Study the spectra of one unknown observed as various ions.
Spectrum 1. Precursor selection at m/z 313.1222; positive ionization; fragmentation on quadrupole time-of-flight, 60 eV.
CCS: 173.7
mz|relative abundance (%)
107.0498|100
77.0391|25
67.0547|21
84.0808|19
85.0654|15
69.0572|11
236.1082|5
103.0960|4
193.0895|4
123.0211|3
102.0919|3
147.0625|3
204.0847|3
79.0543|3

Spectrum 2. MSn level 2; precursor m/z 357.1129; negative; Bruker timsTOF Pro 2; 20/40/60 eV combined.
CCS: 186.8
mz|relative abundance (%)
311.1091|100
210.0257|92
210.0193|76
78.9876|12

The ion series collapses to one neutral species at 312.1149 from 313.1222 as [M+H]+, 312.1147 from 357.1129 as [M+HCOO]-.
FORMULA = C14H20N2O4S
FRAGMENTS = from the [M+HCOO]- precursor, 311.1091 C14H19N2O4S-, 78.9876 CH3O2S-
SMILES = CS(=O)(=O)c1ccc(CNC(=O)NCC2CCCO2)cc1
NAME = 1-[(4-methanesulfonylphenyl)methyl]-3-[(oxolan-2-yl)methyl]urea
